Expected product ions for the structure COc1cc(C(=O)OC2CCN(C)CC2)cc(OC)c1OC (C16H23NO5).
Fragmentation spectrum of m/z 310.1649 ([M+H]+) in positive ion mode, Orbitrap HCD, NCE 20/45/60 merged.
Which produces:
major [over 30%]: [44.049 [C2H6N+], 98.096 [C6H12N+], 310.165 [C16H24NO5+]]
moderate [5 to 30%]: [55.054 [C4H7+], 70.065 [C4H8N+], 195.065 [C10H11O4+]]
minor [up to 5%]: [152.047 [C8H8O3+]]
